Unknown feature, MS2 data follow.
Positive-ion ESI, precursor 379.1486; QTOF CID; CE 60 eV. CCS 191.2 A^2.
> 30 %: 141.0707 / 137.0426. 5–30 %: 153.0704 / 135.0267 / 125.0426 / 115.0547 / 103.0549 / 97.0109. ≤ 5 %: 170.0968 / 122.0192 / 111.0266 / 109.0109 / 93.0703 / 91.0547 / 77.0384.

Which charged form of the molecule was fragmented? [M+H]+
Molecular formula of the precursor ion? C22H23N2O2S+
Fragment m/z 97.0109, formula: C5H5S+
Neutral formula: C22H22N2O2S
Substructures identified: amide; benzene ring; thiophene
Assigned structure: C(C(=O)NCC(=O)N1CCc2sccc2C1C)c1cccc2ccccc12
Compound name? N-(2-{4-methyl-4H,5H,6H,7H-thieno[3,2-c]pyridin-5-yl}-2-oxoethyl)-2-(naphthalen-1-yl)acetamide
